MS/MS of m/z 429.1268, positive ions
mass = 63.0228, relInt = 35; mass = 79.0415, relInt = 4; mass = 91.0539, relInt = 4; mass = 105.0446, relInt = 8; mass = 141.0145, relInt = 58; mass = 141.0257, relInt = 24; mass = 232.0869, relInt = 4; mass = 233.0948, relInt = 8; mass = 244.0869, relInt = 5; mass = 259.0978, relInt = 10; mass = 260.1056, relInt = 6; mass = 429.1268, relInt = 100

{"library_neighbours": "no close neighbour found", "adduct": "[M+H]+", "neutral_mass": "428.1197", "formula": "C23H14F2N6O", "smiles": "O=C(Nc1cccc(-c2ccc3nnc(-c4ccncc4)n3n2)c1)c1c(F)cccc1F", "instrument": "Orbitrap ID-X, MSn scans merged into one pseudo-MS2", "collision_energy": "merged NCE 20/40/60"}
